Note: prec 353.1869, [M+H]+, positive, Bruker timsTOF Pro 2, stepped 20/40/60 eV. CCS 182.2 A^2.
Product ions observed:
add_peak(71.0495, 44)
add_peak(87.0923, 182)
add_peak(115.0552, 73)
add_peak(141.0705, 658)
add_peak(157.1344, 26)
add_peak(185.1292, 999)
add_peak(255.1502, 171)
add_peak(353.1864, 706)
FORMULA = C21H24N2O3
SMILES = O=C(Cc1cccc2ccccc12)N1CCN(C(=O)C2CCCO2)CC1
NAME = 2-(naphthalen-1-yl)-1-[4-(oxolane-2-carbonyl)piperazin-1-yl]ethan-1-one
